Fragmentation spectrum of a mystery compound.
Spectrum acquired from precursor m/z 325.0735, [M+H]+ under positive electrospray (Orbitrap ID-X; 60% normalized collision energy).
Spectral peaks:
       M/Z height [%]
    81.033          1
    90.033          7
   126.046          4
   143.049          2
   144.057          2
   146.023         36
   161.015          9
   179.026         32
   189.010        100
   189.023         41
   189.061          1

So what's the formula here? C18H13ClN2O2
Which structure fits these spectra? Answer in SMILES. NC(=O)c1ccccc1NC(=O)c1cccc2c(Cl)cccc12
Common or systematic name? N-[2-(aminocarbonyl)phenyl]-5-chloro-1-naphthamide
